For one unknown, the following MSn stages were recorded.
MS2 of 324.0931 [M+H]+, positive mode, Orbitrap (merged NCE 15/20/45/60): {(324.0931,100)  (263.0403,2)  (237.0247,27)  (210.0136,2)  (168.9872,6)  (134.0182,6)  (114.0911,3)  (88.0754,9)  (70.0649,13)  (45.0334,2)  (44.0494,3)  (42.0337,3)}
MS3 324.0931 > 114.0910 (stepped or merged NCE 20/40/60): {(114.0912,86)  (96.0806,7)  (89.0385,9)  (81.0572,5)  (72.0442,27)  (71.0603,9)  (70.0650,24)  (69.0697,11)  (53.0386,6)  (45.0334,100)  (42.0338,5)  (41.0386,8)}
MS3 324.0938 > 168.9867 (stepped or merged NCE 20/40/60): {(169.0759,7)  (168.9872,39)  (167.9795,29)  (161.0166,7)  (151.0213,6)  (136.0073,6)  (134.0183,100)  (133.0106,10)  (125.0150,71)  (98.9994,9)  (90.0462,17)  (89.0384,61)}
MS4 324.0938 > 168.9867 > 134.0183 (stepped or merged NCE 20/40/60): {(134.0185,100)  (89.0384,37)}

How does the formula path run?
C15H19ClN3OS+ -(C9H7ClN2S)-> C6H12NO+
{"formula": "C15H18ClN3OS", "smiles": "c1cc(-c2csc(N3CCN(CCO)CC3)n2)ccc1Cl"}
